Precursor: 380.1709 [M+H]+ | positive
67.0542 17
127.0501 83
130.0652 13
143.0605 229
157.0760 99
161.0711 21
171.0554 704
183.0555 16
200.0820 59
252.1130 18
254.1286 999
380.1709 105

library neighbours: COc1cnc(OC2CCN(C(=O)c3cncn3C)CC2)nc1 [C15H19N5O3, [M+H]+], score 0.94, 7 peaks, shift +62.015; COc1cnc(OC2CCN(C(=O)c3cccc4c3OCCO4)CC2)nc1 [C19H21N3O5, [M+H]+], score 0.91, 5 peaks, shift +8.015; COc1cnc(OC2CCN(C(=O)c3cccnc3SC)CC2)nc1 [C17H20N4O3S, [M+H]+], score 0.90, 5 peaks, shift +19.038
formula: C20H21N5O3
fragments: 254.1286 C15H16N3O+, 171.0554 C10H7N2O+, 143.0605 C9H7N2+
rdbe: 13
smiles: COc1cnc(OC2CCN(C(=O)c3cccc(-n4cccn4)c3)CC2)nc1
name: 5-methoxy-2-({1-[3-(1H-pyrazol-1-yl)benzoyl]piperidin-4-yl}oxy)pyrimidine
instrument: Orbitrap ID-X
collision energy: merged NCE 15/20/60
